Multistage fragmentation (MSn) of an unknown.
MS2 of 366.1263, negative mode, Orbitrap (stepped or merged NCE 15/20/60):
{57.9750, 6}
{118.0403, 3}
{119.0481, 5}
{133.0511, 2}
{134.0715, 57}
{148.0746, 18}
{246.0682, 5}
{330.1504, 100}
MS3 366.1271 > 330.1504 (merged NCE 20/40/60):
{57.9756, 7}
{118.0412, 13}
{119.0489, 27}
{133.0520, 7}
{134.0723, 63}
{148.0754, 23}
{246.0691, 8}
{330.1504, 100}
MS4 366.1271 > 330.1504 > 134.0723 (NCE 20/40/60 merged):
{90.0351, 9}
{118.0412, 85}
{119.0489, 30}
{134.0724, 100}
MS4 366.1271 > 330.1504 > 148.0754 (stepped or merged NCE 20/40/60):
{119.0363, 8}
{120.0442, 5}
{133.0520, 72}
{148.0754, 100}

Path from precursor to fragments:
C15H21ClN7S- -(ClH)-> C15H20N7S-
Precursor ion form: [M+Cl]-
What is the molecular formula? C15H21N7S
SMILES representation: CC(C)c1cc(-c2nn3c(CN4CCCCC4)nnc3s2)n[nH]1
